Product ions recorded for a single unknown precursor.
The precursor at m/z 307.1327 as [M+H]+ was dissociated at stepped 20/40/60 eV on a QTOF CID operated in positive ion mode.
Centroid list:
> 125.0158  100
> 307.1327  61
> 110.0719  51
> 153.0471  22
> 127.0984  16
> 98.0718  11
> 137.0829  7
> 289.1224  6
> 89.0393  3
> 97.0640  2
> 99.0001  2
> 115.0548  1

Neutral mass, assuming [M+H]+: 307.1327 - 1.0073 = 306.1254 Da.
Taking C15H19ClN4O from the 42 candidates at 10 ppm (+2.2 ppm error, RDBE 8).
Interpreting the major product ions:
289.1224 C15H18ClN4+, loss of water (H2O)
153.0471 C9H10Cl+, loss of C6H10N4O
137.0829 C6H9N4+, loss of C9H11ClO
127.0984 C5H11N4+, loss of C10H9ClO
125.0158 C7H6Cl+, loss of C8H14N4O; chlorobenzyl
110.0719 C5H8N3+, loss of C10H12ClNO
98.0718 C4H8N3+, loss of C11H12ClNO
Substructures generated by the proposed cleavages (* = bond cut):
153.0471 *C(C)(C)c1ccccc1Cl
127.0984 *NCCc1nncn1C
110.0719 *CCc1nncn1C
98.0718 *Cc1nncn1C
Pretty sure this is c1ccc(C(C)(C)C(=O)NCCc2nncn2C)c(Cl)c1 - formula checks out as C15H19ClN4O.
